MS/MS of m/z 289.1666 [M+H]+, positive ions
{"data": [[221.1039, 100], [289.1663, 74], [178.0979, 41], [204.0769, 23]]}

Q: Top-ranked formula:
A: C15H20N4O2
Q: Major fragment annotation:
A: 221.1039 C10H13N4O2+; 204.0769 C10H10N3O2+; 178.0979 C9H12N3O+
Q: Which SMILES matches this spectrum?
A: O=C(Nc1ncccc1OCCCC#N)NC1(C)CCC1
Q: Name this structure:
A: 1-[3-(3-cyanopropoxy)pyridin-2-yl]-3-(1-methylcyclobutyl)urea
Q: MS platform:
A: Bruker timsTOF Pro 2
Q: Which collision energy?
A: 20 eV
Q: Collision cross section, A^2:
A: 169.6
